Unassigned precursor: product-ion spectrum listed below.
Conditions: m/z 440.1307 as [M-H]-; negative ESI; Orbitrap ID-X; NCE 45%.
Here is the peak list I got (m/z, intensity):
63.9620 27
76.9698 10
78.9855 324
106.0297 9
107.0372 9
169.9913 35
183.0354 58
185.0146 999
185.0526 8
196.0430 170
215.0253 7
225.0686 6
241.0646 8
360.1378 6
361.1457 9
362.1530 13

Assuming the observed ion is [M-H]-, M is 440.1307 + 1.0073 = 441.1380 Da.
Of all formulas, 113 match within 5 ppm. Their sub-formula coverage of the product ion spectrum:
C12H21F6N7O2S -0.4 ppm, 100%
C13H28N7O4PS2 -0.5 ppm, 100%
C12H24FN9O4S2 +0.7 ppm, 100%
C14H28ClN7O3S2 -0.9 ppm, 100%
C19H27N3O5S2 -2.8 ppm, 100%
Result: C19H27N3O5S2 (-2.8 ppm, RDBE 8). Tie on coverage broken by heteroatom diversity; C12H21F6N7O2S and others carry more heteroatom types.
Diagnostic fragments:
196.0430 C9H10NO2S-, loss of C10H16N2O3S
185.0146 C7H7NO3S-, loss of C12H19N2O2S
183.0354 C8H9NO2S-, loss of C11H17N2O3S
169.9913 C6H4NO3S-, loss of C13H22N2O2S
78.9855 CH3O2S-, loss of C18H23N3O3S
The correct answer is Dofetilide, C19H27N3O5S2, SMILES CN(CCOc1ccc(NS(C)(=O)=O)cc1)CCc1ccc(NS(C)(=O)=O)cc1.
Structural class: Benzene and substituted derivatives / Sulfanilides
